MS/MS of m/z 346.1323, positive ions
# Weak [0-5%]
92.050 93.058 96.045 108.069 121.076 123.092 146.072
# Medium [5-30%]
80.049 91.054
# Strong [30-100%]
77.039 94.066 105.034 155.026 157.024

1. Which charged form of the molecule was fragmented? [M+H]+
2. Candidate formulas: C18H20ClN3O2 (+1.8 ppm), C16H16F5N3 (-4.1 ppm), C13H26ClFNO4P (-6.3 ppm), C12H27NO6S2 (-8.6 ppm); 66 CHNOPSFCl formulas within 10 ppm
3. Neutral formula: C18H20ClN3O2
4. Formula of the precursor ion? C18H21ClN3O2+
5. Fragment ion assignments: 155.026 C8H8ClO+, 105.034 C7H5O+, 77.039 C6H5+
6. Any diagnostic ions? 91.054 = benzyl/tropylium, 77.039 = phenyl
7. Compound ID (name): (4R,5S)-4-{[(3-chloro-4-methoxyphenyl)methyl]amino}-1-methyl-5-(pyridin-3-yl)pyrrolidin-2-one
8. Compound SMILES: COc1ccc(CNC2CC(=O)N(C)C2c2cccnc2)cc1Cl
9. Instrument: Bruker timsTOF Pro 2
10. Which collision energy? 60 eV
11. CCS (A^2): 175.5
